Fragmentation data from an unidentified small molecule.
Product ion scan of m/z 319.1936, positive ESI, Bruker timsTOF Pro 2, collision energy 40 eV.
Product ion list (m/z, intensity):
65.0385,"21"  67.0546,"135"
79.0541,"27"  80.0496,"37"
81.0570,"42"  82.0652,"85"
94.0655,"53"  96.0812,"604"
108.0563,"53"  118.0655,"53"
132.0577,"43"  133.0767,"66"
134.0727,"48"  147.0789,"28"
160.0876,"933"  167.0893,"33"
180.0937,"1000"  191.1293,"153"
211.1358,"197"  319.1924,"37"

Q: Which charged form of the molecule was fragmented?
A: [M+H]+
Q: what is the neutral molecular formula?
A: C17H23FN4O
Q: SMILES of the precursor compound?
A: CN(CC1CC(F)CN1c1ccncn1)C(=O)CC1C=CCC1
